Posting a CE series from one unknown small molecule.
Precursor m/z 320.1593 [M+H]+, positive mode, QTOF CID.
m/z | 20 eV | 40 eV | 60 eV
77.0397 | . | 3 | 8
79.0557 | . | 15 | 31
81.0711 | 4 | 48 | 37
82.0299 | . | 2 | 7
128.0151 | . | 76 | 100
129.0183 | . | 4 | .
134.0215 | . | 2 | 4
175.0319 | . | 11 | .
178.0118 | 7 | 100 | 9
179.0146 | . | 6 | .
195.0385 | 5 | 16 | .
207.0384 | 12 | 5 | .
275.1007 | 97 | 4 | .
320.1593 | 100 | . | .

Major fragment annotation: 275.1007 C12H14F3N2O2+; 207.0384 C7H6F3N2O2+; 195.0385 C6H6F3N2O2+; 178.0118 C6H3F3NO2+; 175.0319 C6H5F2N2O2+; 81.0711 C6H9+. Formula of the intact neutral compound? C14H20F3N3O2. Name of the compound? N-{[1-(dimethylamino)cyclopentyl]methyl}-3-methyl-5-(trifluoromethyl)-1,2-oxazole-4-carboxamide. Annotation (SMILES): Cc1noc(C(F)(F)F)c1C(=O)NCC1(N(C)C)CCCC1.
